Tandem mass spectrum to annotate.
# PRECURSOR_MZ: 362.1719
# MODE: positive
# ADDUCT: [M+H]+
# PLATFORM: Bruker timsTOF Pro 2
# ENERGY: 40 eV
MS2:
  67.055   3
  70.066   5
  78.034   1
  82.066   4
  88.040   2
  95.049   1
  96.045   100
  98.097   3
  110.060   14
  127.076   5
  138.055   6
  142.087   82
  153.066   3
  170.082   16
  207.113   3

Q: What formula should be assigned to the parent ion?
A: C18H24N3O5+
Q: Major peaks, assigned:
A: 170.082 C8H12NO3+; 142.087 C7H12NO2+; 138.055 C7H8NO2+; 110.060 C6H8NO+; 96.045 C5H6NO+
Q: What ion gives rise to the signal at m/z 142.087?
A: C7H12NO2+
Q: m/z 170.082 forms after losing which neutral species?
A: C10H12N2O2
Q: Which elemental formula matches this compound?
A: C18H23N3O5
Q: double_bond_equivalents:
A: 9
Q: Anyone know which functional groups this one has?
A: ester, amide, methoxy, pyridine, piperidine, pyrrolidine
Q: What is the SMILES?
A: C1CN(C(=O)C(=O)N2CCC(Oc3ccncc3)C2)CCC1C(=O)OC
